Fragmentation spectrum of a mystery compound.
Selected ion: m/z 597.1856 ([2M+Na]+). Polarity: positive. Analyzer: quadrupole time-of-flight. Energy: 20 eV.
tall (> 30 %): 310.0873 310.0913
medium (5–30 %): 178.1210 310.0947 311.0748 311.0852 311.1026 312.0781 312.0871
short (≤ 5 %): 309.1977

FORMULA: C13H18FNO3S
SMILES: COc1cc(S(=O)(=O)N2CCCCCC2)ccc1F
